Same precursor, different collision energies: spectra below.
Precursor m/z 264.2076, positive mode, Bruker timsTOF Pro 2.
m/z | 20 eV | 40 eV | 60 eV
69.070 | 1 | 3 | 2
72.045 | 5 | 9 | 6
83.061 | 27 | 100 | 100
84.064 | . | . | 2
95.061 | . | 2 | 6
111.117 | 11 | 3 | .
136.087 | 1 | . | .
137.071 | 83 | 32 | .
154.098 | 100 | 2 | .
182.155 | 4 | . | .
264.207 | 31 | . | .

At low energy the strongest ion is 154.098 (C7H12N3O+), but at high energy 83.061 (C4H7N2+) outgrows it.
1. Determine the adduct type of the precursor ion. [M+H]+
2. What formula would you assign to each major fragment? 154.098 C7H12N3O+, 137.071 C7H9N2O+, 111.117 C8H15+, 83.061 C4H7N2+
3. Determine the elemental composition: C15H25N3O
4. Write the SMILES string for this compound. Cc1cnn(CCC(=O)NC2(C)CCCCCC2)c1
